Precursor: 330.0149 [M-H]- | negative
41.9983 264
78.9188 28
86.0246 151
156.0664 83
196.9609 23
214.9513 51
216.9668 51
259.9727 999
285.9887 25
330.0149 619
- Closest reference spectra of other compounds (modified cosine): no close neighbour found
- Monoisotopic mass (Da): 331.0219
- Which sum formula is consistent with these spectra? C13H15BrFNO3
- Output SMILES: CC(O)(C(=O)NC1CC(O)C1)c1ccc(F)c(Br)c1
- Which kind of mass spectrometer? Orbitrap ID-X
- CE: 20% (normalized)
